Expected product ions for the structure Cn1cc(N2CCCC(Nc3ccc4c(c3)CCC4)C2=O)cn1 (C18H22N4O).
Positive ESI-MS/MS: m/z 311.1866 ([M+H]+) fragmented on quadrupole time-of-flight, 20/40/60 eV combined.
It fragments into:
# +++ (30-100%)
150.103	186.128	311.187
# ++ (5-30%)
132.081	133.088	108.056	293.177	170.097	158.097
# + (0-5%)
214.123	115.055	117.070	143.074
Collision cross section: 182.3
